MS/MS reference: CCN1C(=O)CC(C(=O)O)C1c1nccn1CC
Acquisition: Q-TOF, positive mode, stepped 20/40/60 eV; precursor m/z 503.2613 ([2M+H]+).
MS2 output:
picco 252.1348: 999 (C12H18N3O3+)
picco 207.0774: 179 (C10H11N2O3+)
picco 97.0762: 160 (C5H9N2+)
picco 163.0866: 37 (C9H11N2O+)
picco 156.0648: 33 (C7H10NO3+)
picco 179.0821: 33 (C9H11N2O2+)
picco 84.0810: 30 (C5H10N+)
